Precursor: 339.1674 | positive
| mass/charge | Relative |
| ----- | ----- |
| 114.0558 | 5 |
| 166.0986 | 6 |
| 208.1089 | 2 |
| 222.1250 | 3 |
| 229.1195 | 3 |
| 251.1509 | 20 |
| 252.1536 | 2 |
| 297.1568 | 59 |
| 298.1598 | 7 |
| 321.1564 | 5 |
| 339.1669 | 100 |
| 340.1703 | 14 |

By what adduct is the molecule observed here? [M+H]+
What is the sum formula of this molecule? C15H22N4O5
Identify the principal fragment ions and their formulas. 297.1568 C13H21N4O4+; 251.1509 C12H19N4O2+; 166.0986 C8H12N3O+
Tentative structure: CC(=O)N(CC(=O)O)CC1CN(C(=O)C(C)n2cccn2)CCO1
MS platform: Bruker timsTOF Pro 2
CE: 20 eV
CCS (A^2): 171.7
